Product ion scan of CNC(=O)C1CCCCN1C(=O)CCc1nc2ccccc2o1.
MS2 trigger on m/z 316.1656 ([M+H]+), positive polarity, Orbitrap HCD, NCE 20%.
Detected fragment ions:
# HIGH, over 30%
174.0549 [C10H8NO2+]	285.1235 [C16H17N2O3+]
# MID, 5 to 30%
84.0805 [C5H10N+]	183.0762
# LOW, up to 5%
139.0865 [C7H11N2O+]	177.0910
